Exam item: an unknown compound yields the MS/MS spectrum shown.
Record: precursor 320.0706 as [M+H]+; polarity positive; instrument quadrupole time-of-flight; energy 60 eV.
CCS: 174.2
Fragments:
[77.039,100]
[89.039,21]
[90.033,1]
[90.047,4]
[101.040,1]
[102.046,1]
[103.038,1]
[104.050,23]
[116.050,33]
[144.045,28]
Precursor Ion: C14H14N3O4S+
Formula: C14H13N3O4S
Smiles: c1cccc(-c2cc(-c3nc(CS(=O)(=O)CC)no3)on2)c1
